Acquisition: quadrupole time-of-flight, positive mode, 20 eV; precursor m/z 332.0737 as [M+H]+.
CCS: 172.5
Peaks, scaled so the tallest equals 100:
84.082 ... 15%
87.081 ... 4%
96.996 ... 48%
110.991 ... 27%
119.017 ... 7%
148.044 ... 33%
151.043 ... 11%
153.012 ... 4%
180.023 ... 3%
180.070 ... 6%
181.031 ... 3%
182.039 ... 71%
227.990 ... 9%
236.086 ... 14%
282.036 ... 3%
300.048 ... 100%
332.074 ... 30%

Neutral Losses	CH4O (methanol) to 300.048
Formula	C12H17N3O4S2
Rdbe	6
Groups	methoxy, sulfonamide, thiophene
Smiles	CCC(CS(=O)(=O)NCc1noc(-c2cccs2)n1)OC
Name	2-methoxy-N-{[5-(thiophen-2-yl)-1,2,4-oxadiazol-3-yl]methyl}butane-1-sulfonamide
